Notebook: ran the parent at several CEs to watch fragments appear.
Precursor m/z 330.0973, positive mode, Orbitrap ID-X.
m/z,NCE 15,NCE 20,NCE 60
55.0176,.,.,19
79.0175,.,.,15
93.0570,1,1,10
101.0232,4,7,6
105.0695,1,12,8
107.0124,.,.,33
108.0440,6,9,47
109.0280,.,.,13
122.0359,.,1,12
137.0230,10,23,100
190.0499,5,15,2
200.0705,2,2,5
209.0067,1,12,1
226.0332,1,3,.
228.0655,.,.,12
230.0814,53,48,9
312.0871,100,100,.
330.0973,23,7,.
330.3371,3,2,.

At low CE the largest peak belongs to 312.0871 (C17H14NO5+); by high CE, 137.0230 (C7H5O3+) is largest.
- Which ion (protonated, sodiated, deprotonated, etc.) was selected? [M+H]+
- Main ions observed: 312.0871 C17H14NO5+; 230.0814 C13H12NO3+; 228.0655 C13H10NO3+; 190.0499 C10H8NO3+; 137.0230 C7H5O3+; 122.0359 C7H6O2+; 109.0280 C6H5O2+; 108.0440 C6H6NO+
- Top-ranked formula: C17H15NO6
- Elucidated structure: O=C(O)CCC(=O)Nc1ccc(Oc2ccc3c(c2)OCO3)cc1
